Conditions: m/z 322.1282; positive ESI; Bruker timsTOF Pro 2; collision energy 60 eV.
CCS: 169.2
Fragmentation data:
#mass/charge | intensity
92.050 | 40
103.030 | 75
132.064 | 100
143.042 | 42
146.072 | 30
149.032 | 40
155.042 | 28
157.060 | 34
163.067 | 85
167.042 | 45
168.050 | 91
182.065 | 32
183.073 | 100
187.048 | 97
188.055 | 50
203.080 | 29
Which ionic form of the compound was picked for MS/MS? [M+H]+. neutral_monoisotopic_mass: 321.1201. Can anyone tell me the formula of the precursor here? C15H15F3N5+. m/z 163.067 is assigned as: C9H8FN2+. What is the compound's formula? C15H14F3N5. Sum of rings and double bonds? 10. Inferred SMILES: N#Cc1ccnc(N2CCCC(c3ncc(C(F)(F)F)[nH]3)C2)c1.
